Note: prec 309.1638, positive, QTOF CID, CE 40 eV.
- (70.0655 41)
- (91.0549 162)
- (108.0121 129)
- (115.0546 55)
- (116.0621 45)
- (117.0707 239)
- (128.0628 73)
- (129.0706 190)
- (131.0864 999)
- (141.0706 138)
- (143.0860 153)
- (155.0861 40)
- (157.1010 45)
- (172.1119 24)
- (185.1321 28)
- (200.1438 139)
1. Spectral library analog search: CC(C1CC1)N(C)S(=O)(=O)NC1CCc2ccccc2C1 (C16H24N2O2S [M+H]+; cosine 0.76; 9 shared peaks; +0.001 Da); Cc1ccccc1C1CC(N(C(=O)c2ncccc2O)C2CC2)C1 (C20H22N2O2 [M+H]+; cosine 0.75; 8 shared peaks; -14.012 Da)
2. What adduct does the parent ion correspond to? [M+H]+
3. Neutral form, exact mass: 308.1558
4. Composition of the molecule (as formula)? C16H24N2O2S
5. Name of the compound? N,N-dimethyl-2-(1,2,3,4-tetrahydronaphthalen-1-yl)pyrrolidine-1-sulfonamide
6. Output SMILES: C1(C2CCCN2S(=O)(=O)N(C)C)CCCc2ccccc21
